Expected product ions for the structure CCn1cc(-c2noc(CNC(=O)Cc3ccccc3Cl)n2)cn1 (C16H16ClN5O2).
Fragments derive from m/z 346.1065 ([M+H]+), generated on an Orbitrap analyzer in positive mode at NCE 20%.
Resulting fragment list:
125.015; 8 C7H6Cl+,
137.082; 100 C6H9N4+,
182.037; 48 C9H9ClNO+,
194.104; 14 C8H12N5O+,
210.032; 24,
346.106; 74 C16H17ClN5O2+
